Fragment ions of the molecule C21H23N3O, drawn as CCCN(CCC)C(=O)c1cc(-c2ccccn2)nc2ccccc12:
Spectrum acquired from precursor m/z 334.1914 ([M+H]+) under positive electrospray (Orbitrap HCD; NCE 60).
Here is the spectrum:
mz:207.092 ab:100 / mz:205.076 ab:28 / mz:206.084 ab:26 / mz:292.146 ab:11 / mz:250.097 ab:7 / mz:223.087 ab:5
